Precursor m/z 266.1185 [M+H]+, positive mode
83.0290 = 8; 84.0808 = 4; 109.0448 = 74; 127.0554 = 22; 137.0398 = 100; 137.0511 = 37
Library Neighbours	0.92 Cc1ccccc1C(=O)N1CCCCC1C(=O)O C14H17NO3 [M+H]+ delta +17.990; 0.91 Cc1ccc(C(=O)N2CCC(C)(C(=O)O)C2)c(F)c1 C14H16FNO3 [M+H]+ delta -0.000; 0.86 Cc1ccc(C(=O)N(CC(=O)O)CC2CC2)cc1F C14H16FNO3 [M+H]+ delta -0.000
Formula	C14H16FNO3
Diagnostic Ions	109.0448 = fluorobenzyl
Smiles	Cc1ccc(C(=O)N2CCC(C)(C(=O)O)C2)cc1F
Name	1-(3-fluoro-4-methylbenzoyl)-3-methylpyrrolidine-3-carboxylic acid
Instrument	Orbitrap ID-X
Collision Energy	60% (normalized)
